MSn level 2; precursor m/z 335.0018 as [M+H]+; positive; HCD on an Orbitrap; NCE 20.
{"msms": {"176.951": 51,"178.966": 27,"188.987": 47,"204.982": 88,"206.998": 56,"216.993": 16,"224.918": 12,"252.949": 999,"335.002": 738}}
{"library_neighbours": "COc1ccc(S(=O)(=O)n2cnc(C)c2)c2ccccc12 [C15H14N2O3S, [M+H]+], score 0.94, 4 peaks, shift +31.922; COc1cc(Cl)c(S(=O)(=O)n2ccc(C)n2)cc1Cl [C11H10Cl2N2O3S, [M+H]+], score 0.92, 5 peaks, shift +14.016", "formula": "C12H12Cl2N2O3S", "fragments": "252.949 C8H7Cl2O3S+; 188.987 C8H7Cl2O+", "groups": "benzene ring; imidazole; aryl chloride", "smiles": "CCOc1cc(Cl)c(S(=O)(=O)n2ccnc2C)cc1Cl"}
